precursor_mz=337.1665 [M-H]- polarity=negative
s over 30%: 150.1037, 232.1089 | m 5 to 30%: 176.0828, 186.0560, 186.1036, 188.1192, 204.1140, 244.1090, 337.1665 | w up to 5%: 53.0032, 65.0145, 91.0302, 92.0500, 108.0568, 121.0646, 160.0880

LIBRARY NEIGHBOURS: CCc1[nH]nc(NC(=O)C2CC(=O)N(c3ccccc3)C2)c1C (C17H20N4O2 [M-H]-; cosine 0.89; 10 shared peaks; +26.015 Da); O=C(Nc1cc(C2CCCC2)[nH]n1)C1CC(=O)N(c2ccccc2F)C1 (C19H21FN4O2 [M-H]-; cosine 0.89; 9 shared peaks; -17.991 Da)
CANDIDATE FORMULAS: C19H30OS2 (-0.1 ppm), C19H22N4O2 (-1.5 ppm), C12H22N10S (-3.5 ppm), C14H25F3N4S (-4.2 ppm); 20 CHNOPSFCl formulas within 5 ppm
FORMULA: C19H22N4O2
PRECURSOR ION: C19H21N4O2-
FRAGMENTS: 232.1089 C12H14N3O2-, 204.1140 C11H14N3O-, 188.1192 C11H14N3-, 176.0828 C9H10N3O-, 150.1037 C8H12N3-
SMILES: O=C(Nc1cc(C2CCCC2)[nH]n1)C1CC(=O)N(c2ccccc2)C1
INSTRUMENT: Orbitrap ID-X, MSn scans merged into one pseudo-MS2
COLLISION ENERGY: stepped or merged NCE 20/30/40/60
